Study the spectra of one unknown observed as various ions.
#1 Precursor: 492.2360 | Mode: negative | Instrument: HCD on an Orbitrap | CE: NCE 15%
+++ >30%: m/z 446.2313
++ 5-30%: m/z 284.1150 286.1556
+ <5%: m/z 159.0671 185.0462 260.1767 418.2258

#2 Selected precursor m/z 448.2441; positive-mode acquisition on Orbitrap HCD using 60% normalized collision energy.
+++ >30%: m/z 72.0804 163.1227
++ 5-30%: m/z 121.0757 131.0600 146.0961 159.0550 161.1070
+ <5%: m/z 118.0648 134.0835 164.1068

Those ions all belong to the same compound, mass 447.2378 from 492.2360 as [M+HCOO]-; 447.2368 from 448.2441 as [M+H]+.
- MolecularFormula: C24H29N7O2
- Fragment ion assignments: from the [M+HCOO]- precursor, 446.2313 C24H28N7O2-, 286.1556 C16H20N3O2-, 284.1150 C14H14N5O2-, 185.0462 C9H5N4O-
- In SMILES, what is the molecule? CCCC(NC(=O)Cc1ccc(-n2cnnn2)cc1)C(=O)Nc1cccc(N2CCCC2)c1
